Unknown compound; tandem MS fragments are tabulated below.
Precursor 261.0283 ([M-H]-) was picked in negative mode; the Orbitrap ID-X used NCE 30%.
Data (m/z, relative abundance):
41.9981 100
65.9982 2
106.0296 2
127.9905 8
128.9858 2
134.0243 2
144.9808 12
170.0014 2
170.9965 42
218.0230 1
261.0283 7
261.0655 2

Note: [M-H]- assumed; M = 261.0283 + 1.0073 = 262.0356 Da.
20 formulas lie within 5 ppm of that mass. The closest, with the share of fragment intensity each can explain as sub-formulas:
C9H11ClN2O5 -0.3 ppm, 100%
C8H11N2O6P +0.4 ppm, 100%
C7H7FN4O6 +2.3 ppm, 93%
C5H9F3N4O3S +3.2 ppm, 75%
Fragment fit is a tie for C9H11ClN2O5 and C8H11N2O6P. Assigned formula C9H11ClN2O5 (-0.3 ppm, RDBE 5).
Peak-by-peak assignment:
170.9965 C6H4ClN2O2-, loss of C3H6O3
144.9808 C4H2ClN2O2-, loss of C5H8O3
41.9981 CNO-, loss of C8H10ClNO4; cyanate
Structural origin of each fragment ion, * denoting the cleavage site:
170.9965 *CC(*)n1cc(Cl)c(=O)[nH]c1=O
144.9808 *n1cc(Cl)c(=O)[nH]c1=O
The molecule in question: 5-Chloro-2'-deoxyuridine (C9H11ClN2O5), SMILES O=c1[nH]c(=O)n(C2CC(O)C(CO)O2)cc1Cl.
